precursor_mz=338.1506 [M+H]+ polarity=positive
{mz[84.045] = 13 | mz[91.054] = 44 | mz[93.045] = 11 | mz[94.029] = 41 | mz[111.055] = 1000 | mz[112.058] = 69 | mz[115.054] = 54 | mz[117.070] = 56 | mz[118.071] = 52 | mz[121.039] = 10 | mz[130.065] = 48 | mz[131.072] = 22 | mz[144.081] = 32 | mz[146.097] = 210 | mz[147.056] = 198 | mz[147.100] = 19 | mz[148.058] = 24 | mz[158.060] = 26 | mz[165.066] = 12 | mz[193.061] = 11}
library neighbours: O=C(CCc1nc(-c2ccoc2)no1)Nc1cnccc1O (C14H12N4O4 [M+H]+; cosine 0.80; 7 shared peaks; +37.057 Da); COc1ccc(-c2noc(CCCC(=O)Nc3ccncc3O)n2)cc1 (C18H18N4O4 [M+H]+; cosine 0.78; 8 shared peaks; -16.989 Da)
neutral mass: 337.1426
formula: C19H19N3O3
precursor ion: C19H20N3O3+
fragments: 147.056 C8H7N2O+; 146.097 C10H12N+; 130.065 C9H8N+; 117.070 C9H9+; 115.054 C9H7+; 111.055 C5H7N2O+; 94.029 C5H4NO+; 91.054 C7H7+
diagnostic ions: 91.054 = benzyl/tropylium
smiles: O=C(Nc1cnccc1O)C1CC(=O)N(c2ccc3c(c2)CCC3)C1
instrument: Bruker timsTOF Pro 2
collision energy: 60 eV
ccs: 186.1
